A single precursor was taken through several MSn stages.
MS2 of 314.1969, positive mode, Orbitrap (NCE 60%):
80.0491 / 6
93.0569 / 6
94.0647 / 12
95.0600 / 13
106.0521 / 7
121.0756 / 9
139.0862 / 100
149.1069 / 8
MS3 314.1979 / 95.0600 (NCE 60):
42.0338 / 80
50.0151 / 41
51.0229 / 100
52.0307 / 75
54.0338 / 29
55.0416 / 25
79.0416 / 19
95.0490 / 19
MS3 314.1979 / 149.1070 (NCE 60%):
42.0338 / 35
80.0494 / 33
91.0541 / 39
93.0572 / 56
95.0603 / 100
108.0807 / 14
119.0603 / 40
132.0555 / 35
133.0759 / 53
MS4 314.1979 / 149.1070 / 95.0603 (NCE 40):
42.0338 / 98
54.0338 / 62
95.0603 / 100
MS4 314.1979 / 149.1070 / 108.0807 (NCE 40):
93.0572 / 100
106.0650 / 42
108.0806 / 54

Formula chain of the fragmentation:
C17H24N5O+, minus C12H17N3O gives C5H7N2+
C17H24N5O+, minus C8H11N3O gives C9H13N2+, minus C4H6 gives C5H7N2+
C17H24N5O+, minus C8H11N3O gives C9H13N2+, minus C2H3N gives C7H10N+
{"adduct": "[M+H]+", "formula": "C17H23N5O", "smiles": "CN(C)c1ccnc(C(=O)N2CCCCC2c2ccnn2C)c1"}
